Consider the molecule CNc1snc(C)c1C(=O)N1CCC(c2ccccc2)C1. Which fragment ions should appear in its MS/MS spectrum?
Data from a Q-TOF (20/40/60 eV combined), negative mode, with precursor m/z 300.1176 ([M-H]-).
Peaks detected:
MZ=112.009|INT=14
MZ=127.033|INT=10
MZ=170.039|INT=100
MZ=182.037|INT=2
MZ=300.117|INT=66
Ion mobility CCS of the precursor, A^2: 173.5
